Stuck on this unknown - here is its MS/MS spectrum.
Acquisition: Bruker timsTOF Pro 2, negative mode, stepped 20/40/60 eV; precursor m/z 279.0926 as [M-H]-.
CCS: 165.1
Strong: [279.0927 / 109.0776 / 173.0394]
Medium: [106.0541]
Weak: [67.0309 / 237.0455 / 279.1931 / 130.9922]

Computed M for [M-H]-: 279.0926 + 1.0073 = 280.0999
Elemental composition C12H16N4O2S (+1.7 ppm, RDBE 7), picked from 28 formulas within 10 ppm.
Fragment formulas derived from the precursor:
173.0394 C6H9N2O2S-, loss of C6H6N2
109.0776 C6H9N2-, loss of C6H6N2O2S
106.0541 C6H6N2-, loss of C6H9N2O2S
67.0309 C3H3N2-, loss of C9H12N2O2S
Likely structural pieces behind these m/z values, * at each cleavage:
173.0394 *S(=O)(=O)c1cnn(C(C)C)c1
109.0776 *c1cnn(C(C)C)c1
106.0541 *Nc1cnccc1C
67.0309 *c1cnn(*)c1
Match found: C12H16N4O2S / Cc1ccncc1NS(=O)(=O)c1cnn(C(C)C)c1
